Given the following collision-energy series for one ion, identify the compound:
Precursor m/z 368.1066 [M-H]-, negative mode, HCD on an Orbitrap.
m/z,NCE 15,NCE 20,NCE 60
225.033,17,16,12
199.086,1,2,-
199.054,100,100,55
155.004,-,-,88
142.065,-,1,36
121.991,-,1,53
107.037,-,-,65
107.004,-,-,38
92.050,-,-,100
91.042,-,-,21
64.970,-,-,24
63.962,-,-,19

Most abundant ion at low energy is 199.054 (C8H11N2O2S-); at high energy it is 92.050 (C6H6N-).
Top-ranked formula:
C19H19N3O3S
Best-matching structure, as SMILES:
CCNS(=O)(=O)c1ccc(NC(=O)Nc2cccc3ccccc23)cc1
